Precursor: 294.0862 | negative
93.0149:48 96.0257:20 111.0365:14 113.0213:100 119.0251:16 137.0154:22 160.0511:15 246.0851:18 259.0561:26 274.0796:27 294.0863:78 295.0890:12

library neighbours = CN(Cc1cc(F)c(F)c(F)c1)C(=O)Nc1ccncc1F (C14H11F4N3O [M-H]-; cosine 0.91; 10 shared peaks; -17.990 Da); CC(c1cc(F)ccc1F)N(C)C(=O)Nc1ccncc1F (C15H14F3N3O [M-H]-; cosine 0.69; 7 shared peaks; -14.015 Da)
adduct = [M-H]-
candidate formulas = C14H12F3N3O (+0.8 ppm), C6H16F3N5O3S (+3.0 ppm), C14H15F2N3S (-6.8 ppm), C9H18F4NO3P (-8.7 ppm); 36 CHNOPSFCl formulas within 10 ppm
formula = C14H12F3N3O
precursor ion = C14H11F3N3O-
fragments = 274.0796 C14H10F2N3O-; 259.0561 C13H7F2N3O-; 246.0851 C13H10F2N3-; 137.0154 C6H2FN2O-; 119.0251 C6H3N2O-; 113.0213 C6H3F2-; 96.0257 C5H3FN-; 93.0149 C6H2F-
smiles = Fc1ccc(CN(C)C(=O)Nc2ccncc2F)cc1F
instrument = Bruker timsTOF Pro 2
collision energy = stepped 20/40/60 eV
ccs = 164.3
